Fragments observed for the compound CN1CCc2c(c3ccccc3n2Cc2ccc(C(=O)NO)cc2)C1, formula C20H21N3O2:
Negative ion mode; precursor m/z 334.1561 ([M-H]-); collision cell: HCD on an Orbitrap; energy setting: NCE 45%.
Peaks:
# large (>30%)
57.993 [CNO2-] 142.066 [C10H8N-] 149.048 [C8H7NO2-] 185.108 [C12H13N2-]
# small (<5%)
41.998 [CNO-]
